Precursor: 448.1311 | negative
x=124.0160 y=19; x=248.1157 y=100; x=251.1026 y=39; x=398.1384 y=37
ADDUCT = [M+Cl]-
FORMULA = C18H27N3O6S
SMILES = COc1ccc(S(=O)(=O)N2CCOCC2)cc1C(=O)NCCN1CCOCC1
INSTRUMENT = Orbitrap ID-X
COLLISION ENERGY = NCE 60%
